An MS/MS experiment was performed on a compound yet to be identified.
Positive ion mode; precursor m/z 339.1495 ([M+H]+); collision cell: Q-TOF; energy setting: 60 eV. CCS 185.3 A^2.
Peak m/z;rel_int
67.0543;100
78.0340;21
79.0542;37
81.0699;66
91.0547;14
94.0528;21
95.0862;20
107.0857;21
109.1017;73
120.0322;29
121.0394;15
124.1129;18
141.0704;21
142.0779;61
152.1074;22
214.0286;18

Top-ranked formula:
C15H22N4O3S
Suggested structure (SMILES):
CNS(=O)(=O)c1ccc(NC(=O)N2CCC3CCCCC32)nc1
